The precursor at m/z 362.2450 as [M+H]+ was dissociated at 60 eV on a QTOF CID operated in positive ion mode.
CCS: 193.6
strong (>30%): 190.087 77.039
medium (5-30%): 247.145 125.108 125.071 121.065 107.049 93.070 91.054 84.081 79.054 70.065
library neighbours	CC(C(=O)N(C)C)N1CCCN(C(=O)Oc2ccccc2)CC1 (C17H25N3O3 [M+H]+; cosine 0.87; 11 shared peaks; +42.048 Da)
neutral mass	361.2365
formula	C20H31N3O3
fragments	190.087 C11H12NO2+; 107.049 C7H7O+; 77.039 C6H5+
diagnostic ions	77.039 = phenyl
smiles	CCC(C)(C)NC(=O)C(C)N1CCCN(C(=O)Oc2ccccc2)CC1
